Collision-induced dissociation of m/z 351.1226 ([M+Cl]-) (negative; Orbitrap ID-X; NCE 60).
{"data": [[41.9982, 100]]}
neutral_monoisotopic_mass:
316.1535
Which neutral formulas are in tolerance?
C16H20N4O3 (-1.1 ppm), C12H24F3N2O2P (+1.4 ppm), C10H21N8O2P (+2.2 ppm); 20 CHNOPSFCl formulas within 5 ppm
Assigned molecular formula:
C16H20N4O3
Product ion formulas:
41.9982 CNO-
m/z 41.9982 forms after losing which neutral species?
C15H20ClN3O2
Fingerprint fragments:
41.9982 = cyanate
What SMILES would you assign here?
N(C(=O)NCc1cn(C)c(=O)[nH]c1=O)c1ccc(CC)c(C)c1
